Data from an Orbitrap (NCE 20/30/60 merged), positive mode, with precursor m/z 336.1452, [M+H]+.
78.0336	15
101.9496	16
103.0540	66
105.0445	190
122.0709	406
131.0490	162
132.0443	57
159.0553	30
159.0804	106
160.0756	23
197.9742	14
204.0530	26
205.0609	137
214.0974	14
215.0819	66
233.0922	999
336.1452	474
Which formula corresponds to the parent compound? C18H17N5O2. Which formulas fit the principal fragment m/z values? 215.0819 C12H11N2O2+, 159.0553 C9H7N2O+, 122.0709 C6H8N3+, 105.0445 C6H5N2+, 103.0540 C8H7+. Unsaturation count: 13. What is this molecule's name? 3-(3-ethoxyphenyl)-N'-(3-pyridinylmethylene)-1H-pyrazole-5-carbohydrazide. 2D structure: CCOc1cccc(-c2cc(C(=O)NN=Cc3cccnc3)[nH]n2)c1.
